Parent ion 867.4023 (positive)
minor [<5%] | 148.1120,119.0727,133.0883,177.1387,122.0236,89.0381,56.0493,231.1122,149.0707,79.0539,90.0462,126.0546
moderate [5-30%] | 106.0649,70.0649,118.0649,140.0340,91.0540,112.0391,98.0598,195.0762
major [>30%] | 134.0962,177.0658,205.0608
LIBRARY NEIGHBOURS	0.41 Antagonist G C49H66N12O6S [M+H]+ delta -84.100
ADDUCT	[M+H]+
NEUTRAL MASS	866.3963
FORMULA	C45H54N8O10
FRAGMENTS	134.0962 C9H12N+, 119.0727 C8H9N+, 118.0649 C8H8N+, 91.0540 C7H7+, 70.0649 C4H8N+
RDBE	23
CLASS	Depsipeptides
SMILES	C1CCC2C(=O)N(C)C(Cc3ccc(N(C)C)cc3)C(=O)N3CCC(=O)CC3C(=O)NC(c3ccccc3)C(=O)OC(C)C(NC(=O)c3ncccc3O)C(=O)NC(CC)C(=O)N12
NAME	Pristinamycin IA
INSTRUMENT	Orbitrap ID-X
COLLISION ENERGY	60% (normalized)
